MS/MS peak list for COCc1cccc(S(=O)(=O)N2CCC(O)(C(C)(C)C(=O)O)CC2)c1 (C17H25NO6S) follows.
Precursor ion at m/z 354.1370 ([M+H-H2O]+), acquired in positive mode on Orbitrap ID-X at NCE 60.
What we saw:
m 5 to 30% at m/z 79.0539 [C6H7+], 80.0491 [C5H6N+], 95.0486 [C6H7O+].
s over 30% at m/z 89.0382 [C7H5+], 91.0538 [C7H7+], 107.0487 [C7H7O+], 121.0643 [C8H9O+].
